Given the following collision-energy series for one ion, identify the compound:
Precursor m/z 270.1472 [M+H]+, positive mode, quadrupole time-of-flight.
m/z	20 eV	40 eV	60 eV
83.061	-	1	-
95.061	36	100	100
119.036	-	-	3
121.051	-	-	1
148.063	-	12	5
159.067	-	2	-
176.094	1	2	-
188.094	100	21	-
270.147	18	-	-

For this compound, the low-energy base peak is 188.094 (C9H10N5+) and the high-energy base peak is 95.061 (C5H7N2+).
Q: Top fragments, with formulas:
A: 188.094 C9H10N5+, 148.063 C6H6N5+, 95.061 C5H7N2+
Q: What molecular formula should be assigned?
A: C13H15N7
Q: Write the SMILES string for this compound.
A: Cn1cc(CNc2ncnc3c2ncn3C2CC2)cn1
Q: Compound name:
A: 9-cyclopropyl-N-[(1-methyl-1H-pyrazol-4-yl)methyl]-9H-purin-6-amine
